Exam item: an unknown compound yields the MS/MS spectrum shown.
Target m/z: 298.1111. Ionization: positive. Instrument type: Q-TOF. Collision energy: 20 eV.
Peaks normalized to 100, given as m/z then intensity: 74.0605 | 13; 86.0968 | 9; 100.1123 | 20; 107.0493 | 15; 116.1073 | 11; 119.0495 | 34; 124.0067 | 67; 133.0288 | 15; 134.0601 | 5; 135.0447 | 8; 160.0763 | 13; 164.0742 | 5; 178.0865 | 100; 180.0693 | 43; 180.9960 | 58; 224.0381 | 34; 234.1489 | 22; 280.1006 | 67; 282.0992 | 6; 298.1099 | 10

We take [M+H]+, so the intact neutral weighs 298.1111 - 1.0073 = 297.1038 Da.
10 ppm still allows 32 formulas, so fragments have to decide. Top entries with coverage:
C12H13F2N5O2 +0.3 ppm, 84%
C14H19NO4S +1.2 ppm, 99%
C8H20N5O3PS +4.6 ppm, 78%
Note: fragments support C14H19NO4S best. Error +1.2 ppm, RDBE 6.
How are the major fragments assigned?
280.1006 C14H18NO3S+, loss of water (H2O)
224.0381 C10H10NO3S+, loss of C4H10O
180.9960 C8H5O3S+, loss of C6H15NO
180.0693 C6H14NO3S+, loss of C8H6O
124.0067 C2H6NO3S+, loss of C12H14O
119.0495 C8H7O+, loss of C6H13NO3S
100.1123 C6H14N+, loss of C8H6O4S
Substructure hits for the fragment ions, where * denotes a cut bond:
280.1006 *CCN(CCCC)S(=O)(=O)c1cc2ccccc2o1
180.9960 *S(=O)(=O)c1cc2ccccc2o1
180.0693 *S(=O)(=O)N(CCO)CCCC
124.0067 *N(CCO)S(*)(=O)=O
Identified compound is N-butyl-N-(2-hydroxyethyl)-1-benzofuran-2-sulfonamide; C14H19NO4S; CCCCN(CCO)S(=O)(=O)c1cc2ccccc2o1
